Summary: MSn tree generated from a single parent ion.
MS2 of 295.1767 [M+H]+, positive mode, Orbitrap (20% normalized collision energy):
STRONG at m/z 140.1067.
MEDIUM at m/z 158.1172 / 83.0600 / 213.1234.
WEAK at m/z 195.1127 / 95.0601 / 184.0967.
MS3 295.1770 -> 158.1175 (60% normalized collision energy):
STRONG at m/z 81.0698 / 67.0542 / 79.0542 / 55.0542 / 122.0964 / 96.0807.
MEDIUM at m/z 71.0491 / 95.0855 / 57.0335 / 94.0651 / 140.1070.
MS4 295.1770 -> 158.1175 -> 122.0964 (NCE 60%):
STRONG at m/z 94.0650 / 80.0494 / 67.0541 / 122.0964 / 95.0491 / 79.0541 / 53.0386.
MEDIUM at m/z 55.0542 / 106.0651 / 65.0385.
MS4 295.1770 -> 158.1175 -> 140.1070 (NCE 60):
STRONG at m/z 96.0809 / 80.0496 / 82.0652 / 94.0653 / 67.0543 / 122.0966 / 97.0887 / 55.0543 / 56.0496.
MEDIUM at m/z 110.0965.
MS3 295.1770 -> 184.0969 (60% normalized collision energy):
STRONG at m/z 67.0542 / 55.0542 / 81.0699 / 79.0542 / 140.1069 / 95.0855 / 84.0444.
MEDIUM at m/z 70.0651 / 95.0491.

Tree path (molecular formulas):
C14H23N4O3+ -(C6H7N3O)-> C8H16NO2+ -(H4O2)-> C8H12N+
C14H23N4O3+ -(C6H7N3O)-> C8H16NO2+ -(H2O)-> C8H14NO+
C14H23N4O3+ -(C5H9N3)-> C9H14NO3+
Q: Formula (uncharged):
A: C14H22N4O3
Q: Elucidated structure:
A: Cc1[nH]ncc1CNC(=O)N1CCCCC1CCC(=O)O
